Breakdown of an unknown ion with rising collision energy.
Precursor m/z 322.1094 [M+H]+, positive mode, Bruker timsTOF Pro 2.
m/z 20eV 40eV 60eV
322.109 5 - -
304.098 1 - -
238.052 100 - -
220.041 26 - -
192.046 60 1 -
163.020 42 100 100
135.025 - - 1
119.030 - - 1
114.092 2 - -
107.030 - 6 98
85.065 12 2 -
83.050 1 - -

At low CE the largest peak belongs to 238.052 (C11H9FNO4+); by high CE, 163.020 (C9H4FO2+) is largest.
Question: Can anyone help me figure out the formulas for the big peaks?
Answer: 238.052 C11H9FNO4+; 220.041 C11H7FNO3+; 192.046 C10H7FNO2+; 163.020 C9H4FO2+; 107.030 C7H4F+; 85.065 C5H9O+
Question: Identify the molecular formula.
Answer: C16H16FNO5
Question: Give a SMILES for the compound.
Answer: O=C(O)CN(C(=O)c1cc2cc(F)ccc2o1)C1CCOCC1
Question: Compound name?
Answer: 2-[1-(5-fluoro-1-benzofuran-2-yl)-N-(oxan-4-yl)formamido]acetic acid
